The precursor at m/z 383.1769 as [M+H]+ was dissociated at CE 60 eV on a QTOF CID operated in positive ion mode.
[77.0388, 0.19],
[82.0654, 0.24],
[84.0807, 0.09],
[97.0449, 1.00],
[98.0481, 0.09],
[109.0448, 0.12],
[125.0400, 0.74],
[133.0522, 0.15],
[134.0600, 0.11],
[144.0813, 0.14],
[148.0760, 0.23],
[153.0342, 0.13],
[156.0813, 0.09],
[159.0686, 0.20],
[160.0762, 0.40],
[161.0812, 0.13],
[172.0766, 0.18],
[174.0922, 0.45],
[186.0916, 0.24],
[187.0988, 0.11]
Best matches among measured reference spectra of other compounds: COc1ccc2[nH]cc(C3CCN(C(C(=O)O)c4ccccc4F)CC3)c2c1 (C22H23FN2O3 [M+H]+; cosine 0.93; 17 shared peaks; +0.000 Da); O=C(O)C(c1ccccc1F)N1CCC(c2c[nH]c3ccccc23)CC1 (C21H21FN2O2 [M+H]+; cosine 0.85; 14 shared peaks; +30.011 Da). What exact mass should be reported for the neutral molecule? 382.1693. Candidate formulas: C22H23FN2O3 (+0.9 ppm), C25H22N2O2 (+3.9 ppm), C17H32ClO5P (+5.3 ppm), C13H26F4N2O6 (-8.0 ppm), C10H23FN10O3S (+9.7 ppm); 90 CHNOPSFCl formulas within 10 ppm. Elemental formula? C22H23FN2O3. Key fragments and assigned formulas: 186.0916 C12H12NO+; 160.0762 C10H10NO+; 148.0760 C9H10NO+; 133.0522 C8H7NO+; 125.0400 C7H6FO+; 97.0449 C6H6F+; 82.0654 C5H8N+; 77.0388 C6H5+. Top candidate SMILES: COc1ccc2[nH]cc(C3CCN(C(C(=O)O)c4ccc(F)cc4)CC3)c2c1.
